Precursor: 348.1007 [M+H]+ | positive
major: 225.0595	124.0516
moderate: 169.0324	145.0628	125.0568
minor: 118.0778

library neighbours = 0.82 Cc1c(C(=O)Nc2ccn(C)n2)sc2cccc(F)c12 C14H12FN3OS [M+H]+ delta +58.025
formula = C16H17N3O4S
precursor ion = C16H18N3O4S+
fragments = 225.0595 C11H13O3S+, 145.0628 C10H9O+, 124.0516 C5H6N3O+
name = N-[3-(4-methanesulfonylphenyl)oxolan-3-yl]pyridazine-3-carboxamide
smiles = c1ccnnc1C(=O)NC1(c2ccc(S(C)(=O)=O)cc2)CCOC1
instrument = Bruker timsTOF Pro 2
collision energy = 20 eV
ccs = 243.9
